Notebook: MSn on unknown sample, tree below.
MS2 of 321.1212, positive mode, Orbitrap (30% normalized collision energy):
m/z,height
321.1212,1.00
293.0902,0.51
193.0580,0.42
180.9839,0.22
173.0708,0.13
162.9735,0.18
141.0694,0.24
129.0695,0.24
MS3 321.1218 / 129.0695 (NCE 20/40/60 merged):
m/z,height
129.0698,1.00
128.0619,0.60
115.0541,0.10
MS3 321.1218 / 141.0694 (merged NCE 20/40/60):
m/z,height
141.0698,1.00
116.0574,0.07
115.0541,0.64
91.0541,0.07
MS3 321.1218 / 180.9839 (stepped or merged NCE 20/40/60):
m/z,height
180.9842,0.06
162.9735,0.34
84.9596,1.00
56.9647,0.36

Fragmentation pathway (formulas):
C17H18N2NaO3+, minus C7H9N2NaO3 gives C10H9+
Fragmented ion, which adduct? [M+Na]+. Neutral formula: C17H18N2O3. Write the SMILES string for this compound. Cc1cc(COCC(=O)N2C3CCC2c2ccccc23)no1. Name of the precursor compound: 1-{11-azatricyclo[6.2.1.0,2,7]undeca-2,4,6-trien-11-yl}-2-[(5-methyl-1,2-oxazol-3-yl)methoxy]ethan-1-one.
